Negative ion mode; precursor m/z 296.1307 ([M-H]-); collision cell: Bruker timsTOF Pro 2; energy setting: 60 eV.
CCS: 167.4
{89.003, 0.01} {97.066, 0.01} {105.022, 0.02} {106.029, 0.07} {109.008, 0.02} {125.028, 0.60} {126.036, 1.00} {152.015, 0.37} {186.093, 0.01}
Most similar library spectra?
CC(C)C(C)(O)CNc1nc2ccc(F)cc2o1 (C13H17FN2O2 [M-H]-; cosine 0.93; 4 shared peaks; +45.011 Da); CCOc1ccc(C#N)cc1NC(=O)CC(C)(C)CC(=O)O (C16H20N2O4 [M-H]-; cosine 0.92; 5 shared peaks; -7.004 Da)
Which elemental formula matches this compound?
C15H20FNO4
Fragment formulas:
152.015 C7H3FNO2-; 126.036 C6H5FNO-; 125.028 C6H4FNO-; 106.029 C6H4NO-
Which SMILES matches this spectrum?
C(C(=O)Nc1ccc(F)cc1OCC)C(C)(C)CC(=O)O
Substance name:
4-[(2-ethoxy-4-fluorophenyl)carbamoyl]-3,3-dimethylbutanoic acid
